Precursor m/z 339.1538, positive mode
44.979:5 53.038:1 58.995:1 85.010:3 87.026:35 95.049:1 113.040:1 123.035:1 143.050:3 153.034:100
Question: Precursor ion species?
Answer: [M+H]+
Question: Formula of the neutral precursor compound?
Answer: C17H23FN2O2S
Question: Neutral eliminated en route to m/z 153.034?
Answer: C9H18N2S
Question: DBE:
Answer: 7
Question: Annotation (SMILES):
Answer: COc1ccc(C(=O)N2CCCN(C3CCSC3)CC2)cc1F
Question: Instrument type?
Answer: Orbitrap ID-X
Question: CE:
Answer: NCE 60
